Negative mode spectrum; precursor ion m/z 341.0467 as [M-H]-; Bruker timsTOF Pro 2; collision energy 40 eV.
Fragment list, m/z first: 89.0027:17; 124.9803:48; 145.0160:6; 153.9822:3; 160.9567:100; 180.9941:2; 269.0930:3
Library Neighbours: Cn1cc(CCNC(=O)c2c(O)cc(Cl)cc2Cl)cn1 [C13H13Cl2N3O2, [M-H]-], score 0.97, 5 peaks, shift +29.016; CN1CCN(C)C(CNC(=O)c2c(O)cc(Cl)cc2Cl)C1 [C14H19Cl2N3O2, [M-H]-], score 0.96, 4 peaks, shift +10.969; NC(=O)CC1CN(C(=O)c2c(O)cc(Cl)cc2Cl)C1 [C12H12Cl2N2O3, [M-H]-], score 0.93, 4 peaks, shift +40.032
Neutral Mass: 342.0538
Candidate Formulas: C15H16Cl2N2O3 (+0.5 ppm), C16H8F2N4O3 (-7.2 ppm), C9H18F3O6PS (+7.6 ppm); 127 CHNOPSFCl formulas within 10 ppm
Formula: C15H16Cl2N2O3
Fragments: 160.9567 C6H3Cl2O-, 124.9803 C6H2ClO-, 89.0027 C6HO-
Rdbe: 8
Groups: amide; phenol; benzene ring; aryl chloride
Smiles: Cc1noc(C)c1C(C)CNC(=O)c1c(O)cc(Cl)cc1Cl
